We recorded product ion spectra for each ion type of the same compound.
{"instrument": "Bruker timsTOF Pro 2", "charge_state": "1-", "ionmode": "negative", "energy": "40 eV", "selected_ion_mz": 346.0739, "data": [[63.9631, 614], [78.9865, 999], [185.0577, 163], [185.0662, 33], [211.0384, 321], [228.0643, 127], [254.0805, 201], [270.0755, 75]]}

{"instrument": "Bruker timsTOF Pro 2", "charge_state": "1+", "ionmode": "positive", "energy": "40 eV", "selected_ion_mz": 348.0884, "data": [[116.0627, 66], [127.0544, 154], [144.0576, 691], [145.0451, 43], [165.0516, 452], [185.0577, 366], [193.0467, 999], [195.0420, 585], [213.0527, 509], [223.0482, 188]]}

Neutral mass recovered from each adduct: 347.0812 from 346.0739 as [M-H]-; 347.0811 from 348.0884 as [M+H]+.
formula: C15H16F3NO3S
fragments: from the [M+H]+ precursor, 213.0527 C11H8F3O+, 195.0420 C11H6F3+, 185.0577 C10H8F3+, 165.0516 C10H7F2+, 127.0544 C10H7+
smiles: O=C(NC1CCS(=O)(=O)C1)C1CC1c1cccc(C(F)(F)F)c1
